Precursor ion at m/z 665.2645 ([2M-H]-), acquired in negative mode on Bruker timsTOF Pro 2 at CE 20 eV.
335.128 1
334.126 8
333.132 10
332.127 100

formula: C16H20ClN5O
